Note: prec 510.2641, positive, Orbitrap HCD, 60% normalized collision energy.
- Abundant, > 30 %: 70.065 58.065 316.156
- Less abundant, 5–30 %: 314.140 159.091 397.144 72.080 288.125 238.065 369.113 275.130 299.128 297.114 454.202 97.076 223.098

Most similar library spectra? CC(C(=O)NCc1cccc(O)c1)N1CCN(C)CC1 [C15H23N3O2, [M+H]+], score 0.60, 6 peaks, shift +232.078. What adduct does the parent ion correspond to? [M+H]+. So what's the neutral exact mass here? 509.2573. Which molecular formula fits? C26H35N7O2S. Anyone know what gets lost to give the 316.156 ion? C7H18N2O2S. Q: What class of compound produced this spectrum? Diazinanes / Piperazines. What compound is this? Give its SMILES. C1CN(C)CCN1c1ccc(Nc2ncc(C)c(Nc3cccc(S(=O)(=O)NC(C)(C)C)c3)n2)cc1.
